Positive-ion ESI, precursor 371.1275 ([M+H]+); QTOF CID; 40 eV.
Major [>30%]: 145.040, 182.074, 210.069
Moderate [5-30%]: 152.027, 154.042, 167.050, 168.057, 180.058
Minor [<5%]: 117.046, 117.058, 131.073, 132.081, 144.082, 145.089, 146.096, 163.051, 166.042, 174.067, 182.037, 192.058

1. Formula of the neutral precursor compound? C19H19ClN4O2
2. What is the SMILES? O=C(NCc1cc(Cl)ccc1N1CCOCC1)c1cn2ccccc2n1
